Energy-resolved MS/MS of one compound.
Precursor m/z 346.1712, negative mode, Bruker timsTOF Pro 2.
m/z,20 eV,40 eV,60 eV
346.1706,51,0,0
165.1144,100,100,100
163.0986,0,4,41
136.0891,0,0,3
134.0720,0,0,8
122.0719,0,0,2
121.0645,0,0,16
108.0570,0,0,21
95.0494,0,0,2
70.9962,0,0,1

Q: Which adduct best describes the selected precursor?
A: [M-H]-
Q: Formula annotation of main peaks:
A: 165.1144 C8H13N4-; 163.0986 C8H11N4-; 108.0570 C5H6N3-
Q: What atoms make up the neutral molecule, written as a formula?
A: C17H25N5OS
Q: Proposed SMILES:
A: Cc1nc(C2CCN(C(=O)Cc3csc(C(C)(C)C)n3)CC2)n[nH]1
